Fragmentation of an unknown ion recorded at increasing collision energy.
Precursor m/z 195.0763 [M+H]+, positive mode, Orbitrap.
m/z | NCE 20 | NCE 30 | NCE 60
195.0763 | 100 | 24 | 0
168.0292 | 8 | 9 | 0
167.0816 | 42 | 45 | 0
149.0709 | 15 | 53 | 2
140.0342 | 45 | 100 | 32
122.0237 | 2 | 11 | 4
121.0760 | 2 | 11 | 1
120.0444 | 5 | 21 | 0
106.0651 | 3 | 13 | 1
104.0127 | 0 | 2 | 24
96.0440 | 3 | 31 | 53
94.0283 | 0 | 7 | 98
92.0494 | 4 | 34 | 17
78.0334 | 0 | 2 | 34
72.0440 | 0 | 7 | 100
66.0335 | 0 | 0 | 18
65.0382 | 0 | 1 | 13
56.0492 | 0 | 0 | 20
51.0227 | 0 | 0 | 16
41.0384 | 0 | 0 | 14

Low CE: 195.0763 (C9H11N2O3+) most intense. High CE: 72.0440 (C3H6NO+) most intense.
- Propose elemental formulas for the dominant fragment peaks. 167.0816 C8H11N2O2+, 149.0709 C8H9N2O+, 122.0237 C6H4NO2+, 121.0760 C7H9N2+, 120.0444 C7H6NO+, 104.0127 C6H2NO+, 96.0440 C5H6NO+, 94.0283 C5H4NO+
- Give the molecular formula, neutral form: C9H10N2O3
- Predicted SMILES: CN(C)C(=O)c1cccc(C(=O)O)n1
